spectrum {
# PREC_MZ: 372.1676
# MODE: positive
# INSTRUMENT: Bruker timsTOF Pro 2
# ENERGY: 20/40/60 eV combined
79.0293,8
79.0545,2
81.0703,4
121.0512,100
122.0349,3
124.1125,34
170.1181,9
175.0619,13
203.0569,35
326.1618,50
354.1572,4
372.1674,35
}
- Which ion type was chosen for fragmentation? [M+H]+
- Monoisotopic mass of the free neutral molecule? 371.1594
- Candidate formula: C18H21N5O4
- Assign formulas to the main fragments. 326.1618 C17H20N5O2+; 203.0569 C9H7N4O2+; 175.0619 C8H7N4O+; 170.1181 C9H16NO2+; 124.1125 C8H14N+; 121.0512 C5H5N4+; 81.0703 C6H9+; 79.0293 C4H3N2+
- Compute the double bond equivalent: 11
- SMILES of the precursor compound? O=C(O)C1CC2CCCCC2N1C(=O)CCc1nc(-c2ncccn2)no1
